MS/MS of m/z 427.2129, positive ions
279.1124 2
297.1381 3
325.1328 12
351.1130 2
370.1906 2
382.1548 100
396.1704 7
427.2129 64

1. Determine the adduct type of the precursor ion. [M+H]+
2. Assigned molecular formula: C26H26N4O2
3. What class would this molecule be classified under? Indoles and derivatives / Indolecarboxylic acids and derivatives
4. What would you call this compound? MEK inhibitor
5. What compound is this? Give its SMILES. c1(CN(C)C)cccc(N=C(c2ccccc2)c2c(O)[nH]c3cc(C(=O)NC)ccc23)c1
6. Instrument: Orbitrap ID-X
7. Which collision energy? NCE 20%
